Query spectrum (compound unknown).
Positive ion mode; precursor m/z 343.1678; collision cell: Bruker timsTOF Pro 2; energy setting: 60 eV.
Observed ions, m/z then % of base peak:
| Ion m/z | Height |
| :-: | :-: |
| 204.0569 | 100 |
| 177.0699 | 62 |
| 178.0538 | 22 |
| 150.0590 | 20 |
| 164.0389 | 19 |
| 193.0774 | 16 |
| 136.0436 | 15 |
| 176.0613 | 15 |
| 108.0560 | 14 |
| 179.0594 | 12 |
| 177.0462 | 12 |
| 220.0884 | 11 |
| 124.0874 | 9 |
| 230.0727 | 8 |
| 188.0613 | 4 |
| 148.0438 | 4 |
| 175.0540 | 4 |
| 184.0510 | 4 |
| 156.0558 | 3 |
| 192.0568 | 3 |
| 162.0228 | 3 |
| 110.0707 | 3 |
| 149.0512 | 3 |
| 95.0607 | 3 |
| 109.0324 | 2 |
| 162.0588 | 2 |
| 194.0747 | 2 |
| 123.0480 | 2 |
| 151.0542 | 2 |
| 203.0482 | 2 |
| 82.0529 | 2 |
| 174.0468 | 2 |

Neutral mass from [M+H]+: 343.1678 - 1.0073 = 342.1605 Da.
Of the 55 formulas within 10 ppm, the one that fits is C17H19FN6O (+0.3 ppm, RDBE 11).
Subformula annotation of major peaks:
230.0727 C12H9FN3O+, loss of C5H11N3
220.0884 C11H11FN3O+, loss of C6H9N3
204.0569 C10H7FN3O+, loss of C7H13N3
177.0462 C9H6FN2O+, loss of C8H14N4
176.0613 C9H7FN3+, loss of C8H13N3O
150.0590 C8H7FN2+, loss of C9H13N4O
136.0436 C7H5FN2+, loss of C10H15N4O
124.0874 C6H10N3+, loss of C11H10FN3O
108.0560 C5H6N3+, loss of C12H14FN3O
Fragmentation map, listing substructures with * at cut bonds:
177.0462 *c1ncnc2cc(F)c(OC)cc12
Annotation: n1cnc2cc(F)c(OC)cc2c1N1CCN(c2cc(C)[nH]n2)CC1, C17H19FN6O
